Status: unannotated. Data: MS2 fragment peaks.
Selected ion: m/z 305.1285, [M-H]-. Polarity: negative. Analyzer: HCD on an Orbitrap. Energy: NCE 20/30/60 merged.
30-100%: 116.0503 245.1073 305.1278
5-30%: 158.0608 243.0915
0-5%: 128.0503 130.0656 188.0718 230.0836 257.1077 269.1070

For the [M-H]- case the neutral comes to 305.1285 + 1.0073 = 306.1358 Da.
Mass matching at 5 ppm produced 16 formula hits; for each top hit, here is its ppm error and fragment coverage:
C12H15FN8O +1.6 ppm, 95%
C9H16F2N8O2 -2.1 ppm, 96%
C19H18N2O2 -3.4 ppm, 98%
C10H20FN6O2P -3.8 ppm, 100%
Rather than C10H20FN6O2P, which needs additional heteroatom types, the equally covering C19H18N2O2 is selected (-3.4 ppm, RDBE 12).
Which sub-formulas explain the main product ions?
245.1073 C17H13N2-, loss of C2H4O2
243.0915 C17H11N2-, loss of C2H6O2
158.0608 C10H8NO-, loss of C9H9NO
116.0503 C8H6N-, loss of C11H11NO2
Here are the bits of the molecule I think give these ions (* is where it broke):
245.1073 *C(c1c[nH]c2ccccc12)c1c[nH]c2ccccc12
243.0915 *C(c1c[nH]c2ccccc12)c1c[nH]c2ccccc12
On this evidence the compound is Fusarindole B (C19H18N2O2), SMILES OCC(O)C(c1c[nH]c2ccccc12)c1c[nH]c2ccccc12.
Stereochemistry: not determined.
